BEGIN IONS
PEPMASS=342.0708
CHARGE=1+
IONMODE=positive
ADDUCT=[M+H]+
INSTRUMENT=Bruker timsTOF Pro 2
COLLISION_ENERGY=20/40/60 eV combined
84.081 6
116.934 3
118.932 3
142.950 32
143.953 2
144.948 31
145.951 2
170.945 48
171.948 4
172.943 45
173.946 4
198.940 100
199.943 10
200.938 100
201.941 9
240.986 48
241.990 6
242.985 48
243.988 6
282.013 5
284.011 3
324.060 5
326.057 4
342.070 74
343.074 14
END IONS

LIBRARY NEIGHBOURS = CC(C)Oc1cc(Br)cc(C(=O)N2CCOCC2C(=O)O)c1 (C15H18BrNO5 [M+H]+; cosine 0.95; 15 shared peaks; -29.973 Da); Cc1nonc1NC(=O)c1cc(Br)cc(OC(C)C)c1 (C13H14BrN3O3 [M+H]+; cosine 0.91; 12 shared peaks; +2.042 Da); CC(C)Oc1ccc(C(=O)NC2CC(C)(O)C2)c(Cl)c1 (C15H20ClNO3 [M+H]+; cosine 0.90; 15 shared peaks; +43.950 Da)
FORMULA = C15H20BrNO3
DIAGNOSTIC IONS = 84.081 = tetrahydropyridinium (piperidine type)
SMILES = C(=O)(c1cc(Br)cc(OC(C)C)c1)N1CCC(O)CC1
NAME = 1-[3-bromo-5-(propan-2-yloxy)benzoyl]piperidin-4-ol
